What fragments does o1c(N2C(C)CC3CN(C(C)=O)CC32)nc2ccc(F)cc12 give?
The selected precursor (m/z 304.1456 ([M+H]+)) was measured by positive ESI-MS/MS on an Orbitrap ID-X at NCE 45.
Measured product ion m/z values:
strong (>30%): 110.0960 [C7H12N+] 245.1086 [C14H14FN2O+] 262.1353 [C14H17FN3O+]
medium (5-30%): 68.0492 [C4H6N+] 82.0647 [C5H8N+] 125.1071 [C7H13N2+] 153.0455 [C7H6FN2O+] 304.1470 [C16H19FN3O2+]
